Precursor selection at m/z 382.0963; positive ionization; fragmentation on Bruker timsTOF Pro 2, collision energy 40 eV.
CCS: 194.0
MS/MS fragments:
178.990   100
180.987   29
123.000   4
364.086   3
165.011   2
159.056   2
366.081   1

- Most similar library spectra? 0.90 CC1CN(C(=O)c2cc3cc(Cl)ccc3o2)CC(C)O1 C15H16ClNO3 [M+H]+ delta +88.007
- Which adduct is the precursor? [M+H]+
- Which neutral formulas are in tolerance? C10H25ClN3O6PS (0.0 ppm), C20H16ClN3O3 (+2.6 ppm), C13H18F3N5OS2 (-3.8 ppm), C15H13F6N3O2 (-5.7 ppm), C16H12FN9S (-7.9 ppm); 149 CHNOPSFCl formulas within 10 ppm
- Suggest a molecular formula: C20H16ClN3O3
- Structure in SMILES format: Cc1c(NC(=O)c2cc3cc(Cl)ccc3o2)c(=O)n(-c2ccccc2)n1C
- What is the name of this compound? 5-chloro-N-(1,5-dimethyl-3-oxo-2-phenyl-2,3-dihydro-1H-pyrazol-4-yl)-1-benzofuran-2-carboxamide
